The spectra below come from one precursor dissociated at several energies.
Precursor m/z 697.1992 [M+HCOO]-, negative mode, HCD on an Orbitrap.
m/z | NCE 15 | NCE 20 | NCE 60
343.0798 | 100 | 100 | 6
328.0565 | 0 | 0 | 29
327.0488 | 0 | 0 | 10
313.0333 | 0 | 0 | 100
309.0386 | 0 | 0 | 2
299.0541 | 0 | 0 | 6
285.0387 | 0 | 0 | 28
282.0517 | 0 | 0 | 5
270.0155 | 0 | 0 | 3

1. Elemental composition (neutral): C30H36O16
2. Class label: Flavonoid glycosides
3. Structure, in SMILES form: COc1c(OC)cc(-c2cc(=O)c3c(O)cc(OC4OC(COC5OC(C)C(O)C(O)C5O)C(O)C(O)C4O)cc3o2)cc1OC
